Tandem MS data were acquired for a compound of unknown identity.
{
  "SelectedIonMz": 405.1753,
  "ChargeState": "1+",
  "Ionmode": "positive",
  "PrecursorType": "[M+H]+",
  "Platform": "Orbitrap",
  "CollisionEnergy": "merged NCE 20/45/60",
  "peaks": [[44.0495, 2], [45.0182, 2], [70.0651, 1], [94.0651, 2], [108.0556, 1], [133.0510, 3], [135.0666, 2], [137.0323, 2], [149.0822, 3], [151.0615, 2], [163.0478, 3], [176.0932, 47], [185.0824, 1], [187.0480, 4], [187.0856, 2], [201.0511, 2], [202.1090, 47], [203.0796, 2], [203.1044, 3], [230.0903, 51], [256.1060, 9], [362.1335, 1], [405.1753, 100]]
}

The [M+H]+ assignment implies a neutral mass of 405.1753 - 1.0073 = 404.1680 Da.
Of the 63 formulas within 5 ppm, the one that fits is C18H19F3N8 (-1.1 ppm, RDBE 12).
Working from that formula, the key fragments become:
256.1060 C12H13F3N3+, loss of C6H7N5
230.0903 C10H11F3N3+, loss of C8H9N5
202.1090 C10H12N5+, loss of C8H8F3N3
187.0480 C8H6F3N2+, loss of C10H14N6
176.0932 C8H10N5+, loss of C10H10F3N3
With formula C18H19F3N8, the structure that explains the spectrum is Cn1cnc2c(N3CCN(c4cc(C(F)(F)F)nc(C5CC5)n4)CC3)ncnc21.
